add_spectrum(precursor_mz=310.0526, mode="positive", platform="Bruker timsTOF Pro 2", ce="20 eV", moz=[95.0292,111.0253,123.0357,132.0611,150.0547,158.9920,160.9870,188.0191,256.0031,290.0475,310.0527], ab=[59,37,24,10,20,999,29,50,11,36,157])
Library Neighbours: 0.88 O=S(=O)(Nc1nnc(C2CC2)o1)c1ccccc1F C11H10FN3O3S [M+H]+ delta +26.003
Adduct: [M+H-NH3]+
Candidate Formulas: C14H12F2N2O5 (+1.4 ppm), C12H14F4N2O2S (+2.0 ppm), C19H15ClO3 (+2.8 ppm), C12H20ClFN2OS2 (+8.9 ppm); 88 CHNOPSFCl formulas within 10 ppm
Formula: C12H14F4N2O2S
Neutral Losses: FH (hydrogen fluoride) to 290.0475
Rdbe: 5
Smiles: NC1CCC(C(F)(F)F)N(S(=O)(=O)c2ccccc2F)C1
Name: 1-(2-fluorobenzenesulfonyl)-6-(trifluoromethyl)piperidin-3-amine
